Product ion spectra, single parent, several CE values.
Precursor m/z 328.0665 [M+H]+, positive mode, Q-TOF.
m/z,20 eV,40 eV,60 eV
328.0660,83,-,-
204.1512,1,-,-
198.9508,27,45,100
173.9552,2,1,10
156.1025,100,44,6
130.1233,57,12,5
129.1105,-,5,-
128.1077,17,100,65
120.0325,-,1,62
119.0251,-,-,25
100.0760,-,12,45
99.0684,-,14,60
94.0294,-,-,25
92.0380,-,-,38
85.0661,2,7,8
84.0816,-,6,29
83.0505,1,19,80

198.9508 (C6H4BrN2O+) becomes the base peak at high energy, while 156.1025 (C8H14NO2+) holds that role at low energy.
formula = C13H18BrN3O2
smiles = CCN(CC1CCCO1)C(=O)Nc1ccncc1Br
